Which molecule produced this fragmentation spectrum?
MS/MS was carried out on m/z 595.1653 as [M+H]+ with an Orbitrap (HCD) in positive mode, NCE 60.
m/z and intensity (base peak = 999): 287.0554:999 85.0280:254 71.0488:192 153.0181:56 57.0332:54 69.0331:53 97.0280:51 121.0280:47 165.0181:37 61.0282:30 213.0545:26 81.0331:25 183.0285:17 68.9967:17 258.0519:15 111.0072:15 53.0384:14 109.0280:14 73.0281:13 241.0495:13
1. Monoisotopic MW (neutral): 594.1585
2. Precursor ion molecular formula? C27H31O15+
3. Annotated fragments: 287.0554 C15H11O6+; 85.0280 C4H5O2+; 71.0488 C4H7O+
4. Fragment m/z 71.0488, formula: C4H7O+
5. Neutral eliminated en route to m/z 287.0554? C12H20O9
6. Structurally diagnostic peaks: 153.0181 = flavonoid A-ring RDA ion (1,3A+)
7. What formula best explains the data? C27H30O15
8. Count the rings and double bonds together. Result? 13
9. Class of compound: Flavonoid glycosides
10. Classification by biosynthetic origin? Shikimates and Phenylpropanoids / Flavonoids
11. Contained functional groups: phenol; alcohol; glycoside; benzene ring
12. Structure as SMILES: CC1OC(OC2C(Oc3c(-c4ccc(O)cc4)oc4cc(O)cc(O)c4c3=O)OC(CO)C(O)C2O)C(O)C(O)C1O
13. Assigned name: kaempferol 3-neohesperidoside
